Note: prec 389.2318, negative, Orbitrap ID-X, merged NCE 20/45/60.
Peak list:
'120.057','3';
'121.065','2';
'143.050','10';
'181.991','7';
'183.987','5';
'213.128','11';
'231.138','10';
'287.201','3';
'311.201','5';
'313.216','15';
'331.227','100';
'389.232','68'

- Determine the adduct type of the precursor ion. [M-H]-
- Which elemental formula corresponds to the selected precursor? C23H33O5-
- Write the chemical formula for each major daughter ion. 331.227 C21H31O3-, 313.216 C21H29O2-, 311.201 C21H27O2-, 287.201 C19H27O2-, 231.138 C15H19O2-, 213.128 C15H17O-, 143.050 C10H7O-, 120.057 C8H8O-
- Note: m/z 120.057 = C8H8O-
- The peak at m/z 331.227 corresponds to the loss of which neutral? C2H2O2
- Neutral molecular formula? C23H34O5
- Classification: Benzene and substituted derivatives / Phenoxyacetic acid derivatives
- Enter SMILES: CCCCCC(O)CCC1C(O)CC2Cc3c(cccc3OCC(=O)O)CC21
- Identified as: Treprostinil
